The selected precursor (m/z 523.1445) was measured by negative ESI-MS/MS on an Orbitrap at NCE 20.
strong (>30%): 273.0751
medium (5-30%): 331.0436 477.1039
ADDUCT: [M+HCOO]-
CANDIDATE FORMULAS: C17H27N4O10P (-0.4 ppm), C23H23ClN8S (+1.7 ppm), C17H30ClF6O4P (-2.4 ppm), C23H26O11 (-2.5 ppm); 187 CHNOPSFCl formulas within 5 ppm
FORMULA: C23H26O11
FRAGMENTS: 331.0436 C16H11O8-, 273.0751 C15H13O5-
RDBE: 11
